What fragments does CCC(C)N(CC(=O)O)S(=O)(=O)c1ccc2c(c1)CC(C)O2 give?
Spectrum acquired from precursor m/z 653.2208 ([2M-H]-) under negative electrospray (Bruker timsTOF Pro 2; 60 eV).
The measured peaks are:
5-30%: 133.066; 268.101; 326.106. 30-100%: 197.028.
